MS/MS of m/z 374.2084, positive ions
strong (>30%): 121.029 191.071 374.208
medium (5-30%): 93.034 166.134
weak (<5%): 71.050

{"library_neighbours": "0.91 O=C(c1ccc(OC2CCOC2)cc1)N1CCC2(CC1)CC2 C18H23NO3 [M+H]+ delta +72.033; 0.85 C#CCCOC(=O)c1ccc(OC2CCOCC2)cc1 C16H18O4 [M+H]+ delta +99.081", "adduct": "[M+H]+", "formula": "C20H27N3O4", "fragments": "191.071 C11H11O3+, 166.134 C9H16N3+, 121.029 C7H5O2+, 93.034 C6H5O+", "smiles": "O=C(c1ccc(OC2CCOC2)cc1)N1CCC(N2CCCNC2=O)CC1", "name": "1-{1-[4-(oxolan-3-yloxy)benzoyl]piperidin-4-yl}-1,3-diazinan-2-one", "instrument": "Bruker timsTOF Pro 2", "collision_energy": "stepped 20/40/60 eV", "ccs": "197.0"}
